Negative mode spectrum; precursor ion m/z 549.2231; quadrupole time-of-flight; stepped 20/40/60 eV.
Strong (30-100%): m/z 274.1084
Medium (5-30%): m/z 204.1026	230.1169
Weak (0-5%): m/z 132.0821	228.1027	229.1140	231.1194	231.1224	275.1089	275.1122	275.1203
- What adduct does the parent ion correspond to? [2M-H]-
- Neutral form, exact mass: 275.1158
- Provide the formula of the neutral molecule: C15H17NO4
- Label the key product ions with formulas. 274.1084 C15H16NO4-, 230.1169 C14H16NO2-, 204.1026 C12H14NO2-, 132.0821 C9H10N-
- Name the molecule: rac-(1R,2R)-2-[4-(oxolane-3-amido)phenyl]cyclopropane-1-carboxylic acid
- Write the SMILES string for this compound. O=C(Nc1ccc(C2CC2C(=O)O)cc1)C1CCOC1
